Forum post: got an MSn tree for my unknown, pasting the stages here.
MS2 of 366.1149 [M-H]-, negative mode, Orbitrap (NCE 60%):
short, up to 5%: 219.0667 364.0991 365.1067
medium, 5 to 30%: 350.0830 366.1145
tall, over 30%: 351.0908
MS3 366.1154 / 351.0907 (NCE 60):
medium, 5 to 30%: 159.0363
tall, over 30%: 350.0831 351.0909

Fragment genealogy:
C22H13FN5-, minus CH3 gives C21H10FN5-
Give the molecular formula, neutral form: C22H14FN5. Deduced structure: c12[nH]c(-c3c(C)[nH]c4ccc(F)cc34)nc1c1cccnc1c1ncccc12.
